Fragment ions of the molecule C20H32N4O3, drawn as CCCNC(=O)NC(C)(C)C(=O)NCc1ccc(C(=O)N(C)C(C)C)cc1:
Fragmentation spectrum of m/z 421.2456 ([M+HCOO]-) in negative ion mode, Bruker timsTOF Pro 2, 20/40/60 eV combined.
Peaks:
DOMINANT (30-100%) at m/z 290.1878 [C16H24N3O2-], 375.2403 [C20H31N4O3-].
INTERMEDIATE (5-30%) at m/z 176.1084 [C11H14NO-].
Ion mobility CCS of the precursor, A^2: 202.8
